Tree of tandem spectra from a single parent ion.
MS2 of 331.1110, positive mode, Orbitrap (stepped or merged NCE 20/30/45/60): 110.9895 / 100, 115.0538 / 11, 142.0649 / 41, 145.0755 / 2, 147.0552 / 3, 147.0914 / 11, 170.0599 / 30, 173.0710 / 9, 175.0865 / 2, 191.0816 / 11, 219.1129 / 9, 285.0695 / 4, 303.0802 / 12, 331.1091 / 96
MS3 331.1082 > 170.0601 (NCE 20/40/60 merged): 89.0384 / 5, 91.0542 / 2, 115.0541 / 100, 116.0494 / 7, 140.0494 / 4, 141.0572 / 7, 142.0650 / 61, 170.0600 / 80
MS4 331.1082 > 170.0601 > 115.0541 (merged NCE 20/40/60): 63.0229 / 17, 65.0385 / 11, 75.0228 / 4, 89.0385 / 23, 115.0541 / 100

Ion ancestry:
C17H19N2O3S+ -(C6H11NO2S)-> C11H8NO+ -(C2HNO)-> C9H7+
What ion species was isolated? [M+H]+
Which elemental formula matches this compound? C17H18N2O3S
Can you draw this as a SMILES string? CCOC(=O)Nc1ccc2c(c1)CCCN2C(=O)c1cccs1
